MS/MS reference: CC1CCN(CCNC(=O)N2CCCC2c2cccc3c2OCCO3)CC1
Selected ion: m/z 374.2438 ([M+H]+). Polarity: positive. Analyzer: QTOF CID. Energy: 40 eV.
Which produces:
99.056=5
126.129=10
149.061=6
163.040=9
169.134=92
189.092=100
206.118=19
275.139=75
